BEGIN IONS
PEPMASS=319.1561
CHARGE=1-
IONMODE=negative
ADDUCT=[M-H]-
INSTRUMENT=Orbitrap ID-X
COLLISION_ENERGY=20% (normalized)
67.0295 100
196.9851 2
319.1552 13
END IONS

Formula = C19H20N4O
Fragments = 67.0295 C3H3N2-
Rdbe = 12
Smiles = CN(C)c1ccc(C(=O)Nc2ccc(Cn3ccnc3)cc2)cc1
Name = 4-(dimethylamino)-N-[4-(1H-imidazol-1-ylmethyl)phenyl]benzamide
